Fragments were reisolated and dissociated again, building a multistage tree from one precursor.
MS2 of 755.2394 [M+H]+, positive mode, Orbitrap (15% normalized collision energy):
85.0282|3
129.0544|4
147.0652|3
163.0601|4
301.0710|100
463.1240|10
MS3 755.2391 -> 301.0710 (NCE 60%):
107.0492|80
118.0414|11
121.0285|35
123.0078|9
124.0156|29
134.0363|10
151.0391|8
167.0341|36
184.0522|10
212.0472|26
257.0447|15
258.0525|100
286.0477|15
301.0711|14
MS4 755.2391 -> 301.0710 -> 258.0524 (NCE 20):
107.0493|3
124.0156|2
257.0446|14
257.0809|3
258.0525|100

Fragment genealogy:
C34H43O19+ -(C18H30O13)-> C16H13O6+ -(C2H3O)-> C14H10O5+
Q: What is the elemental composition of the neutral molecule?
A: C34H42O19
Q: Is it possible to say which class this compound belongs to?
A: Flavonoids / Flavonoid glycosides
Q: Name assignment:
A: Catharticin
Q: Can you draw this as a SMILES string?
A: COc1cc(O)c2c(=O)c(OC3OC(COC4OC(C)C(O)C(OC5OC(C)C(O)C(O)C5O)C4O)C(O)C(O)C3O)c(-c3ccc(O)cc3)oc2c1
Q: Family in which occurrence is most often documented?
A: Rhamnaceae
